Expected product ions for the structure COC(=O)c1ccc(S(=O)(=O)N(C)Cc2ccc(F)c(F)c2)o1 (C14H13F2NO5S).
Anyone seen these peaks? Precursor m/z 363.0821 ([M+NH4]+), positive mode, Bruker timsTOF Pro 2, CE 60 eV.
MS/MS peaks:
101.0200 7
107.0292 4 C7H4F+
111.0432 2
127.0358 100 C7H5F2+
145.0445 4
164.0441 5
221.0411 4
